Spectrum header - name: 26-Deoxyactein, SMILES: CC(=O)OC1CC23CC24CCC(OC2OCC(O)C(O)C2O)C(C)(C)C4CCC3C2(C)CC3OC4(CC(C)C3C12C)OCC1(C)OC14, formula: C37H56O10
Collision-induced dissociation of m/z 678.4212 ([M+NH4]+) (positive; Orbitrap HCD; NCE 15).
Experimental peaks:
[365.2842 12]
[393.2798 10]
[395.2970 9]
[415.3002 9]
[433.3100 34]
[451.3207 100]
[469.3307 45]
[661.3965 12]
